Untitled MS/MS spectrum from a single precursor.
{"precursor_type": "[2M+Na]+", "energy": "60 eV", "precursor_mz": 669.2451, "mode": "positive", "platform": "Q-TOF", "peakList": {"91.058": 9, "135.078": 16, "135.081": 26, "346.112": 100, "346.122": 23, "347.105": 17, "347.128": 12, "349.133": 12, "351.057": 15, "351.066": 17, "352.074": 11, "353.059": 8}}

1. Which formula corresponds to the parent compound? C18H17N3O3
2. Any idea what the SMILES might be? c1(CNC(=O)c2cc(-c3ccccn3)no2)ccccc1OCC
